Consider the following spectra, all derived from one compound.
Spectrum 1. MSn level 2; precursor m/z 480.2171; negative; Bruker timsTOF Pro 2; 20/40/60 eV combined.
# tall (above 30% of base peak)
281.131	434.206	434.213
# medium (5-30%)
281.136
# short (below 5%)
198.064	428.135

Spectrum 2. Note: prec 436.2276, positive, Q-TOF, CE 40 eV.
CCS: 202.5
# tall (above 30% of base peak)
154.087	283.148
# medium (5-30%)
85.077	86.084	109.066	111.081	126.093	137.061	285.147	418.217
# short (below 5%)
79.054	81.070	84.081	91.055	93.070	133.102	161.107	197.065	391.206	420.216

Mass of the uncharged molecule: 435.2189 from 480.2171 as [M+HCOO]-; 435.2203 from 436.2276 as [M+H]+.
- Formula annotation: C22H33N3O4S
- Interpreted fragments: from the [M+H]+ precursor, 418.217 C22H32N3O3S+; 154.087 C8H12NO2+; 137.061 C8H9O2+; 109.066 C7H9O+; 85.077 C4H9N2+
- Which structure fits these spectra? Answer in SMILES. CCC(C)c1ccc(S(=O)(=O)N2CCN(C(=O)CCC3(C)CCC(=O)N3)CC2)cc1
- Putative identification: 5-(3-{4-[4-(butan-2-yl)benzenesulfonyl]piperazin-1-yl}-3-oxopropyl)-5-methylpyrrolidin-2-one
